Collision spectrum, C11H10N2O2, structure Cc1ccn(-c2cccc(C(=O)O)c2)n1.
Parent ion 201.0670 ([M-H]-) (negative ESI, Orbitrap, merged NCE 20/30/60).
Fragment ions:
81.0453 100
116.0504 20
157.0768 79
201.0667 17
